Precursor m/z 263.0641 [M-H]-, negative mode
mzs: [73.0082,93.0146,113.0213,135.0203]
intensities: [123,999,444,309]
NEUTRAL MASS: 264.0710
FORMULA: C13H10F2N2O2
PRECURSOR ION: C13H9F2N2O2-
FRAGMENTS: 135.0203 C6H3N2O2-; 113.0213 C6H3F2-; 93.0146 C6H2F-
GROUPS: amide, methoxy, benzene ring, pyridine, aryl fluoride
SMILES: COc1ccc(NC(=O)c2ccc(F)cc2F)cn1
INSTRUMENT: Bruker timsTOF Pro 2
COLLISION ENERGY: 40 eV
CCS: 156.7
